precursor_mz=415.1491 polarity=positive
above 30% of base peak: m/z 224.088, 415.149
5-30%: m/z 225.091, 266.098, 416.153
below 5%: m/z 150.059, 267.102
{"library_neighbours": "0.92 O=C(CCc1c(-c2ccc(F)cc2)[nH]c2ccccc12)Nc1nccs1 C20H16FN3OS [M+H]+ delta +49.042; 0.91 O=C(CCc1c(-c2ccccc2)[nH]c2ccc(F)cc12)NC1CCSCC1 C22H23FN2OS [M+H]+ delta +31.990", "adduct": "[M+H]+", "candidate_formulas": "C22H23FN2O3S (+1.2 ppm), C15H31N2O5PS2 (+1.5 ppm), C22H20F2N2O4 (+6.5 ppm), C19H19FN6O4 (-8.1 ppm), C21H23ClN4O3 (-9.8 ppm); 181 CHNOPSFCl formulas within 10 ppm", "formula": "C22H23FN2O3S", "groups": "amide; sulfone; benzene ring; indole; aryl fluoride", "smiles": "O=C(CCc1c(-c2ccc(F)cc2)[nH]c2ccccc12)NC1CCS(=O)(=O)CC1", "instrument": "Bruker timsTOF Pro 2", "collision_energy": "20 eV", "ccs": "187.1"}
